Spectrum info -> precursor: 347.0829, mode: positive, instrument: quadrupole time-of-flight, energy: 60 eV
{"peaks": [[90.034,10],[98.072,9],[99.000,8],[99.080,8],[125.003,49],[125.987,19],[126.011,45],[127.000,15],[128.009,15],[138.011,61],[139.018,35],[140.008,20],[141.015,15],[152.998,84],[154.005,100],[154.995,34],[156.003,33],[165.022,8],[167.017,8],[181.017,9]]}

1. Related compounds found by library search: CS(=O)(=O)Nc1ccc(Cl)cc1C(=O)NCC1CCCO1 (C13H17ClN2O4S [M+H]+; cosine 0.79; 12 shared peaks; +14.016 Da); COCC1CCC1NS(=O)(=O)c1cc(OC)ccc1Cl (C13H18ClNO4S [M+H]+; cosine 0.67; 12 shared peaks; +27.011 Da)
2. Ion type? [M+H]+
3. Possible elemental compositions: C12H13ClF2N6O2 (-0.1 ppm), C14H19ClN2O4S (+0.6 ppm), C9H20Cl2N6O2S (+3.1 ppm), C10H17F3N4O2S2 (+3.2 ppm), C13H22ClF2O2PS (+6.2 ppm); 114 CHNOPSFCl formulas within 10 ppm
4. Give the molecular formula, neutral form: C14H19ClN2O4S
5. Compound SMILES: CC(NC(=O)c1cc(Cl)ccc1NS(C)(=O)=O)C1CCCO1
6. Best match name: 5-chloro-2-methanesulfonamido-N-[1-(oxolan-2-yl)ethyl]benzamide
